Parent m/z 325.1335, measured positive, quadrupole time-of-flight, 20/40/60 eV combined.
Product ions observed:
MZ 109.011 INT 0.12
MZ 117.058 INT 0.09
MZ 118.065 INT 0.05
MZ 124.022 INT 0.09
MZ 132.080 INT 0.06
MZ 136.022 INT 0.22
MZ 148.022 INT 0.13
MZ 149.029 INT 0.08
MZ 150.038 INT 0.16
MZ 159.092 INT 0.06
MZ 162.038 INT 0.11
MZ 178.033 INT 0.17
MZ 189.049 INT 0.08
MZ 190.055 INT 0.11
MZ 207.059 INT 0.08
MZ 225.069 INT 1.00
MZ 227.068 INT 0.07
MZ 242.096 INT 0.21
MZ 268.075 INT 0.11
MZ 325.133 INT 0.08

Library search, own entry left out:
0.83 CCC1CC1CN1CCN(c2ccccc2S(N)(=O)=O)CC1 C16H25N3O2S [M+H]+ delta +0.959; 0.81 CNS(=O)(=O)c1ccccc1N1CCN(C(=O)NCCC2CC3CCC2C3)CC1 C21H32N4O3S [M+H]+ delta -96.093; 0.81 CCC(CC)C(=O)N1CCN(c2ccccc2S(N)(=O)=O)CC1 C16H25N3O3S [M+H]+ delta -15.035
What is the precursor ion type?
[M+H]+
Calc. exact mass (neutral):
324.1256
What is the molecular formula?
C14H20N4O3S
Product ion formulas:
242.096 C10H16N3O2S+, 225.069 C10H13N2O2S+, 178.033 C9H8NOS+, 150.038 C8H8NS+, 136.022 C7H6NS+
Unsaturation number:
7
Structural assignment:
c1(S(N)(=O)=O)ccccc1N1CCN(C(=O)NC2CC2)CC1
